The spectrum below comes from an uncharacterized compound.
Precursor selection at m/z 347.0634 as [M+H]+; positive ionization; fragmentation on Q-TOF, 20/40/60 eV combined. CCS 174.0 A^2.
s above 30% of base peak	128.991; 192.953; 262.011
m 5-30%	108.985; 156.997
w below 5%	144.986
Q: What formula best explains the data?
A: C14H16ClFN2O3S
Q: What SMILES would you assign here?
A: O=C(NC1CC1)C1CCCN1S(=O)(=O)c1cc(Cl)ccc1F
